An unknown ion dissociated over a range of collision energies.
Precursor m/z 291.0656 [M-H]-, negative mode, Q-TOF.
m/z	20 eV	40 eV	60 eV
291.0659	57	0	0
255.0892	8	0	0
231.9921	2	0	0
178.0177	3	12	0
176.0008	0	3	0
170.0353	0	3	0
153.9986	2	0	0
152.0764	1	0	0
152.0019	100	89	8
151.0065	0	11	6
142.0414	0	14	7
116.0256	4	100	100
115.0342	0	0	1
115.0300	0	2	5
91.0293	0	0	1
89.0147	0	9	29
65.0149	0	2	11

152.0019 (C6H3ClN3-) is most intense at low collision energy but is overtaken by 116.0256 (C6H2N3-) at high collision energy.
Annotate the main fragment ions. 178.0177 C8H5ClN3-; 152.0019 C6H3ClN3-; 151.0065 C7H4ClN2-; 142.0414 C8H4N3-; 116.0256 C6H2N3-; 89.0147 C5HN2-; 65.0149 C3HN2-
Formula: C13H13ClN4O2
Which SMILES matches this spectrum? CC(C)N1C(=O)CC(Nc2ncc(C#N)cc2Cl)C1=O
